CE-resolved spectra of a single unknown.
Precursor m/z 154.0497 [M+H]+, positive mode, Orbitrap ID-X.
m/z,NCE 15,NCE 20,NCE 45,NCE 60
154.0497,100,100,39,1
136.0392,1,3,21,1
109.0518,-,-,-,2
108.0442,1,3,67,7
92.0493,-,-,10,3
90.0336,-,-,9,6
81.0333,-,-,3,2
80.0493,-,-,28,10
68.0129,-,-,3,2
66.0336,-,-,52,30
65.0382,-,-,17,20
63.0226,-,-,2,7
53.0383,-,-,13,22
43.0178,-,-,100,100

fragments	136.0392 C7H6NO2+, 108.0442 C6H6NO+, 92.0493 C6H6N+, 80.0493 C5H6N+, 66.0336 C4H4N+
formula	C7H7NO3
class	Pyridines and derivatives
smiles	Cc1cc(C(=O)O)cc(=O)[nH]1
